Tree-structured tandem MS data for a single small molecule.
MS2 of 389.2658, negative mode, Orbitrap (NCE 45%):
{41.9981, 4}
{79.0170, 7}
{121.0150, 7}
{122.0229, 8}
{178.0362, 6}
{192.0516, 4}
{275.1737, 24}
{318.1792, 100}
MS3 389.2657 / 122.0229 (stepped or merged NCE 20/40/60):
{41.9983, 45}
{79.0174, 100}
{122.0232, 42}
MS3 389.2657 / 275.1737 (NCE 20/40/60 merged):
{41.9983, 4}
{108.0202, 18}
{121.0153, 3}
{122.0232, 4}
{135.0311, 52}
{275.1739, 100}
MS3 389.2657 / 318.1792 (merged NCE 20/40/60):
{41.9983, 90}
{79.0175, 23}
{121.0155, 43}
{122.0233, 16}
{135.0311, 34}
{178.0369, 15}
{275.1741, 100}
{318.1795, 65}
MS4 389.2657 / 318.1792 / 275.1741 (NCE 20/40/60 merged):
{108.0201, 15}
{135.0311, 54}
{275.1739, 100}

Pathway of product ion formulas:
C20H33N6O2-, minus C6H12NO gives C14H21N5O-
C20H33N6O2-, minus C5H11 gives C15H22N6O2-, minus CHNO gives C14H21N5O-
{"adduct": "[M-H]-", "formula": "C20H34N6O2", "smiles": "CCCC(C)Oc1nc(N)c2[nH]c(=O)n(CCCCCN3CCCCC3)c2n1"}
